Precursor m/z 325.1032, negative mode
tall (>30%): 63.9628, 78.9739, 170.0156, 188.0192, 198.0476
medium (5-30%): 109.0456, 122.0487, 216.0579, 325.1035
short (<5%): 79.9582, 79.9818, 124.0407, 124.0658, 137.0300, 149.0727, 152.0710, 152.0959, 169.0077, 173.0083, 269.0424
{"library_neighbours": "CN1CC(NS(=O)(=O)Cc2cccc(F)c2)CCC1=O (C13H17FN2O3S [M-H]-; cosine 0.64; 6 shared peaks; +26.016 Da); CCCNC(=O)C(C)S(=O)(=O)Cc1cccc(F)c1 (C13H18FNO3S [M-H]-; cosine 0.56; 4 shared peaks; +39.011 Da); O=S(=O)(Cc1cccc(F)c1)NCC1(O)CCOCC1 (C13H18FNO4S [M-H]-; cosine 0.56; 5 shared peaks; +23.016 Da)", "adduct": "[M-H]-", "candidate_formulas": "C16H23O3PS (-0.2 ppm), C15H19FN2O3S (+1.3 ppm), C11H18N8S2 (+2.7 ppm), C11H19FN2O8 (-6.3 ppm), C12H23O8P (-7.9 ppm); 64 CHNOPSFCl formulas within 10 ppm", "formula": "C15H19FN2O3S", "fragments": "188.0192 C7H7FNO2S-; 78.9739 HNO2S-; 63.9628 O2S-", "rdbe": "7", "groups": "lactam, sulfonamide, benzene ring, aryl fluoride", "smiles": "O=C1CCC(NS(=O)(=O)Cc2cccc(F)c2)C2(CCC2)N1", "instrument": "Bruker timsTOF Pro 2", "collision_energy": "40 eV", "ccs": "171.8"}
